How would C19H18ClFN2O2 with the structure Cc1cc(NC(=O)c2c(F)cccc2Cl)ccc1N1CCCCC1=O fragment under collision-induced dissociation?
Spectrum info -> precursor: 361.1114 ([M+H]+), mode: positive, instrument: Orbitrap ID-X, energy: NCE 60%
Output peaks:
over 30%: 132.044 156.985 | 5 to 30%: 82.065 144.081 188.107 343.102 | up to 5%: 146.060 361.112
